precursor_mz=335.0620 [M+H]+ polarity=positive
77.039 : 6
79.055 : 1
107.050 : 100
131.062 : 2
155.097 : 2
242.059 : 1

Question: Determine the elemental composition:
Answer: C16H15ClN2O2S
Question: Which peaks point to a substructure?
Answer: 77.039 = phenyl
Question: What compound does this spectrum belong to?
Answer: 3-chloro-2-({[4-(ethanesulfonyl)phenyl]methyl}amino)benzonitrile
Question: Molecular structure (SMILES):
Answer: CCS(=O)(=O)c1ccc(CNc2c(Cl)cccc2C#N)cc1
Question: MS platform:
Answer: Bruker timsTOF Pro 2
Question: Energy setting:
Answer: 40 eV
Question: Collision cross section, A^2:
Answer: 180.6
